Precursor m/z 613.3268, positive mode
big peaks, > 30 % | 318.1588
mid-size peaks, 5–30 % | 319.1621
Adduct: [2M+Na]+
Formula: C18H21N3O
Precursor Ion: C36H42N6NaO2+
Instrument: Bruker timsTOF Pro 2
Collision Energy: stepped 20/40/60 eV
Ccs: 233.8
